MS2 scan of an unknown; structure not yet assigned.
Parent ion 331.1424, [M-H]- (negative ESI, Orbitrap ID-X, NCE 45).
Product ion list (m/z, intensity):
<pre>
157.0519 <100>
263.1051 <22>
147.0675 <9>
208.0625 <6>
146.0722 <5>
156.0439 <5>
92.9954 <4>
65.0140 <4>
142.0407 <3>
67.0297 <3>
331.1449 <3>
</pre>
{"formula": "C17H16N8", "class": "Organoheterocyclic compounds > Benzimidazoles", "smiles": "c1cc(Nc2cc(C3CC3)[nH]n2)nc(Nc2ccc3nc[nH]c3c2)n1"}
